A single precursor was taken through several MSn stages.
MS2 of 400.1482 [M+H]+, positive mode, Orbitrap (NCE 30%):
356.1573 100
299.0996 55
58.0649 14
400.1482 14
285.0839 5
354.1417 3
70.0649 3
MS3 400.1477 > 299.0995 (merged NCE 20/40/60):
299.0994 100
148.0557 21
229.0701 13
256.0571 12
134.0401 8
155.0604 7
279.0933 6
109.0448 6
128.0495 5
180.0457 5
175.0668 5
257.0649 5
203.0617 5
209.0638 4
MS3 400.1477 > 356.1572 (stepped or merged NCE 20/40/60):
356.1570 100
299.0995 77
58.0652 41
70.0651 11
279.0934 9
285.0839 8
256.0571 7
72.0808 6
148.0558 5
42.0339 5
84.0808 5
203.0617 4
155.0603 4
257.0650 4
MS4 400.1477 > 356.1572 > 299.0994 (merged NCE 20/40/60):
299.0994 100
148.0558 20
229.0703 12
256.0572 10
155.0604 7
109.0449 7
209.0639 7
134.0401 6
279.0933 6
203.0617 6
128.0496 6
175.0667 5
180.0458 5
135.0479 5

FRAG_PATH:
C21H20F2N3O3+ -(C4H7NO2)-> C17H13F2N2O+
C21H20F2N3O3+ -(CO2)-> C20H20F2N3O+ -(C3H7N)-> C17H13F2N2O+
formula	C21H19F2N3O3
smiles	c1(-n2cc(C(=O)O)c(=O)c3cc(F)c(N4CCN(C)CC4)cc32)ccc(F)cc1
name	Difloxacin
